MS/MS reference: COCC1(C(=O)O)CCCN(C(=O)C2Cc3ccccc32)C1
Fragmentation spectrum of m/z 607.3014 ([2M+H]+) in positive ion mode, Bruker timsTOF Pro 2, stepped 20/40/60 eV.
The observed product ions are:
# high
304.1551 [C17H22NO4+]
# mid
276.1605 [C16H22NO3+] 226.1234 [C15H16NO+]
# low
258.1492 [C16H20NO2+]
Collision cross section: 227.5
